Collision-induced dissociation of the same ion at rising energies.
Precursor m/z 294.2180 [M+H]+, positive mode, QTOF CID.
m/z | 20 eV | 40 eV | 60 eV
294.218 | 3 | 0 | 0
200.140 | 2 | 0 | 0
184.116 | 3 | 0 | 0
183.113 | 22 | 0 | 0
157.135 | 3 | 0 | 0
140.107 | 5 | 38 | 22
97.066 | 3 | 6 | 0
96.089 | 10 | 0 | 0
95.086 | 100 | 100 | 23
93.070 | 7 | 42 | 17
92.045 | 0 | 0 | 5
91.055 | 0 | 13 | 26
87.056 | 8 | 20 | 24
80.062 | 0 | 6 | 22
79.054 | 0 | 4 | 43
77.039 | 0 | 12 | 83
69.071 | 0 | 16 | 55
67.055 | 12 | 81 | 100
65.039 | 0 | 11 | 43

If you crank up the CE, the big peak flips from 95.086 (C7H11+) to 67.055 (C5H7+).
- Composition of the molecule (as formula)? C16H27N3O2
- Assigned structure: O=C(NCCNC(=O)C1CCCC1)NC(C1CC1)C1CC1
